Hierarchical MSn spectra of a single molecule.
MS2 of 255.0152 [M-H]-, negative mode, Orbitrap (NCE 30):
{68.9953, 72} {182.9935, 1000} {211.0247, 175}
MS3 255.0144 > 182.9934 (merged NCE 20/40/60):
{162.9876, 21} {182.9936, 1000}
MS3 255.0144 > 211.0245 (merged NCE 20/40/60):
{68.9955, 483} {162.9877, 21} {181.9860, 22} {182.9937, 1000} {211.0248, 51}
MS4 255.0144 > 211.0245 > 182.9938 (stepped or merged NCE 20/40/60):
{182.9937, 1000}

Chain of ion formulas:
C8H7ClF3N2O2- -(C3H4O2)-> C5H3ClF3N2-
C8H7ClF3N2O2- -(CO2)-> C7H7ClF3N2- -(C2H4)-> C5H3ClF3N2-
Determine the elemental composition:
C8H8ClF3N2O2
Predicted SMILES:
OC(=O)C(C)n1nc(C(F)(F)F)c(Cl)c1C
Molecule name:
2-[4-chloro-5-methyl-3-(trifluoromethyl)-1H-pyrazol-1-yl]propanoic acid
